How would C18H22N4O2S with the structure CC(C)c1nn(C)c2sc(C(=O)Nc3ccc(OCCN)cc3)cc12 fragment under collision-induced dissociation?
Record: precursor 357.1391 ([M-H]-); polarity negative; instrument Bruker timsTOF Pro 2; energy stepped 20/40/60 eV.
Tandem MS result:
strong (>30%): 357.1395 [C18H21N4O2S-] 179.0648 [C9H11N2S-]
medium (5-30%): 313.0902 [C16H15N3O2S-] 178.0569 [C9H10N2S-] 164.0416 [C8H8N2S-] 163.0336 [C8H7N2S-] 149.0180 [C7H5N2S-] 134.0252 [C7H4NO2-] 94.9835
weak (<5%): 312.0808 [C16H14N3O2S-]
